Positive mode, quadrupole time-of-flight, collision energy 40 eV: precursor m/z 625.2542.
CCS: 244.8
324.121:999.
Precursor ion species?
[2M+Na]+
Based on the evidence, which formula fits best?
C17H19NO4
